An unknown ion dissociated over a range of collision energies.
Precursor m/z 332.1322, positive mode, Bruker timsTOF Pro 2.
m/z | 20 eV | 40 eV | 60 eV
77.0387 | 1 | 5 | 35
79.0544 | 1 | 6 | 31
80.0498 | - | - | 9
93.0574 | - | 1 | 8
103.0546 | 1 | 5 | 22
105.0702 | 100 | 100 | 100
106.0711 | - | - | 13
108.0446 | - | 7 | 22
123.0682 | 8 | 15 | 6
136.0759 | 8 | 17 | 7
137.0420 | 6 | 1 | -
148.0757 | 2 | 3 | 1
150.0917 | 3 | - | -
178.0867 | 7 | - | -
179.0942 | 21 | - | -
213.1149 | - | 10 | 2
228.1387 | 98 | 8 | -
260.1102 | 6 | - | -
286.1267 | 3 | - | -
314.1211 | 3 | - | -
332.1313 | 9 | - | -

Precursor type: [M+H]+. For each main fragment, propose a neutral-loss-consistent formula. 179.0942 C10H13NO2+, 136.0759 C8H10NO+, 123.0682 C7H9NO+, 108.0446 C6H6NO+, 105.0702 C8H9+, 103.0546 C8H7+, 79.0544 C6H7+, 77.0387 C6H5+. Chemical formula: C18H21NO3S. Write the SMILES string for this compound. c1(C)cccc(CS(=O)C(C)C(=O)Nc2ccccc2OC)c1.
